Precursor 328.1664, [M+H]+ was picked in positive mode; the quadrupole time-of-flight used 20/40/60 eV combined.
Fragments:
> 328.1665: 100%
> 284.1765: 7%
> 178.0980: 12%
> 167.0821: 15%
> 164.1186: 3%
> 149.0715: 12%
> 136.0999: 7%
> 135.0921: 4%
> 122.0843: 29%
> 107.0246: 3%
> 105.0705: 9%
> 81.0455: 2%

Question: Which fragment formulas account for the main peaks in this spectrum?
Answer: 178.0980 C9H12N3O+, 149.0715 C8H9N2O+, 122.0843 C7H10N2+
Question: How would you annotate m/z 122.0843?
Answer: C7H10N2+
Question: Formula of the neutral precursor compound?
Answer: C18H21N3O3
Question: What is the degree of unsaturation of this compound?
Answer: 10
Question: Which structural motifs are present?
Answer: carboxylic acid; amide; benzene ring; imidazole
Question: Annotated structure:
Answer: O=C(O)CN(CCc1ccccc1)C(=O)c1cnc2n1CCCC2
